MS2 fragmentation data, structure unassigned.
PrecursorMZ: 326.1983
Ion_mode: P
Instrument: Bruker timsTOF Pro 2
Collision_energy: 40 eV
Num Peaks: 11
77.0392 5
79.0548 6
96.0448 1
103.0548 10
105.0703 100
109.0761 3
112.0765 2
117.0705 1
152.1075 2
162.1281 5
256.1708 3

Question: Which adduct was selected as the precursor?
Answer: [M+H]+
Question: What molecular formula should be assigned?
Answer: C18H23N5O
Question: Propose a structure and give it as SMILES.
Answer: O=C(C1CCc2nnnn2CC1)N(CCc1ccccc1)C1CC1
